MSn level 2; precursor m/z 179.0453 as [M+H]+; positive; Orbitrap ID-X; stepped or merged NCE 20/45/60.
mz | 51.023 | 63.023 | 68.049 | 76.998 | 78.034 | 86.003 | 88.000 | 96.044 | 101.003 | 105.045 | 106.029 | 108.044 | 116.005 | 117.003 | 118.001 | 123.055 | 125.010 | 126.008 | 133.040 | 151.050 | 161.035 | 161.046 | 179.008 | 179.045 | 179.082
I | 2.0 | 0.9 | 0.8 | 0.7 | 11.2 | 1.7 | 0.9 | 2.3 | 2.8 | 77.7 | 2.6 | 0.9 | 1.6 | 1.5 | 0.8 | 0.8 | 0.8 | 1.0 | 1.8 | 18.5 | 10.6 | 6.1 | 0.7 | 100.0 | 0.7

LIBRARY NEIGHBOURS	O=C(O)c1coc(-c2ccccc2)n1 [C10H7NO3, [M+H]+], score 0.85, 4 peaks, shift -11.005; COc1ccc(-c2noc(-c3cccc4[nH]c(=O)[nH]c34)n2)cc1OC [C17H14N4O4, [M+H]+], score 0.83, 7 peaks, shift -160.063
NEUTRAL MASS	178.0378
FORMULA	C8H6N2O3
FRAGMENTS	161.035 C8H5N2O2+; 151.050 C7H7N2O2+; 105.045 C6H5N2+
RDBE	7
SMILES	O=C(O)c1cccc2[nH]c(=O)[nH]c12
